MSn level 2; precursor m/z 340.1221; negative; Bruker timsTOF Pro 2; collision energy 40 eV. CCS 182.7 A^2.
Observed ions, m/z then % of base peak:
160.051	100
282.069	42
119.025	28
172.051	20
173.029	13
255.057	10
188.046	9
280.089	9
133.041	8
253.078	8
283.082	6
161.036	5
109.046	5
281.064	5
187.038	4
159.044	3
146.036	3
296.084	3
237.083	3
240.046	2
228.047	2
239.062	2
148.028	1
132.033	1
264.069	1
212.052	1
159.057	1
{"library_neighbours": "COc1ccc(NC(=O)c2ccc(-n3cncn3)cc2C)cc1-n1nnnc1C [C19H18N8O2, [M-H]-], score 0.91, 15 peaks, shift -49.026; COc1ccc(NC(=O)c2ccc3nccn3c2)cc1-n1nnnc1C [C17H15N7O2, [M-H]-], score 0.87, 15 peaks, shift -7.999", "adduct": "[M-H]-", "neutral_mass": "341.1288", "formula": "C17H16FN5O2", "fragments": "172.051 C9H6N3O-; 160.051 C8H6N3O-; 109.046 C7H6F-", "smiles": "COc1ccc(NC(=O)c2cc(F)ccc2C)cc1-n1nnnc1C"}
